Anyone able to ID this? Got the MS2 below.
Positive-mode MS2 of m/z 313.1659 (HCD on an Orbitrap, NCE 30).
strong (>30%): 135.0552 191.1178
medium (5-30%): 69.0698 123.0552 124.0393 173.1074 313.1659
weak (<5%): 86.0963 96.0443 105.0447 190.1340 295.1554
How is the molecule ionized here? [M+H]+. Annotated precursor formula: C17H21N4O2+. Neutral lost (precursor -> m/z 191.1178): C6H6N2O. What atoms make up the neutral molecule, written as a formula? C17H20N4O2. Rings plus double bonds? 10. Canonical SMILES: O=C(NCCCCCNC(=O)c1ccccn1)c1ccccn1.
